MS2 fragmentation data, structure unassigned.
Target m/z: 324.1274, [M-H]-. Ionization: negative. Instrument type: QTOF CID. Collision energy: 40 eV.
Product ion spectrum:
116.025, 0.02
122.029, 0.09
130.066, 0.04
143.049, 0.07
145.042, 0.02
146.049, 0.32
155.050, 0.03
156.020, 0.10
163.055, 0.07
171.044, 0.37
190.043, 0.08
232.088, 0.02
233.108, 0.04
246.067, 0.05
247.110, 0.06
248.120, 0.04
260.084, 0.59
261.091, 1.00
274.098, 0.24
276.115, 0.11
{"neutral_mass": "325.1339", "precursor_ion": "C17H15FN5O-", "fragments": "130.066 C9H8N-", "formula": "C17H16FN5O", "rdbe": "12", "groups": "amide, benzene ring, aryl fluoride", "name": "4-ethyl-N-[2-fluoro-5-(5-methyl-1H-1,2,3,4-tetrazol-1-yl)phenyl]benzamide", "smiles": "CCc1ccc(C(=O)Nc2cc(-n3nnnc3C)ccc2F)cc1"}
